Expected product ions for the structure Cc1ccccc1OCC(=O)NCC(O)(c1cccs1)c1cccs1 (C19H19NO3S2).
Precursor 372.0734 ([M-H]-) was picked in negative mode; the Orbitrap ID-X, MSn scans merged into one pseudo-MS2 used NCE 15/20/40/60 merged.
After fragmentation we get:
High, over 30%: 107.0498 [C7H7O-]
Mid, 5 to 30%: 41.9982 [CNO-]	82.9957 [C4H3S-]	106.0421 [C7H6O-]	180.0114 [C8H6NO2S-]	288.0681
Low, up to 5%: 75.0081	138.0011 [C6H4NOS-]
